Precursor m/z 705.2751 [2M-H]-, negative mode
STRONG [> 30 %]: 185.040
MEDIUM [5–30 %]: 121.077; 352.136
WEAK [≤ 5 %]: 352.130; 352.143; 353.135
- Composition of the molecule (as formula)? C16H23N3O4S
- Peak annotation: 121.077 C7H9N2-
- Give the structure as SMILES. CN(C)c1ccc(S(=O)(=O)N2C(C(=O)O)CC3CCCCC32)cn1
- Instrument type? Bruker timsTOF Pro 2
- Which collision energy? 60 eV
- Collision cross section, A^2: 249.7
